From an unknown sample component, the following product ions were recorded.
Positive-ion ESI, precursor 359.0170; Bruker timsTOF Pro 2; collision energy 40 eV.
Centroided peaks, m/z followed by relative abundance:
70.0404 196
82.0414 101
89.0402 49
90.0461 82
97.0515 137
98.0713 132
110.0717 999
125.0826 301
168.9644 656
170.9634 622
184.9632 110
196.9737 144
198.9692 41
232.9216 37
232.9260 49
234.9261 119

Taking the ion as [M+H]+, the neutral mass is 359.0170 - 1.0073 = 358.0097 Da.
Allowing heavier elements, C12H15BrN4O2S fits at -0.5 ppm (RDBE 7).
Diagnostic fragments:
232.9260 C7H6BrO2S+, loss of C5H10N4
168.9644 C7H6Br+, loss of C5H10N4O2S
125.0826 C5H9N4+, loss of C7H7BrO2S
110.0717 C5H8N3+, loss of C7H8BrNO2S
98.0713 C4H8N3+, loss of C8H8BrNO2S
97.0515 C3H5N4+, loss of C9H11BrO2S
90.0461 C7H6+, loss of C5H10BrN4O2S
70.0404 C2H4N3+, loss of C10H12BrNO2S
Give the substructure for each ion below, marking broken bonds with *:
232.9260 *S(=O)(=O)c1ccc(C)cc1Br
168.9644 *c1ccc(C)cc1Br
125.0826 *NCc1nncn1CC
110.0717 *Cc1nncn1CC
Candidate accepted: CCn1cnnc1CNS(=O)(=O)c1ccc(C)cc1Br, C12H15BrN4O2S.
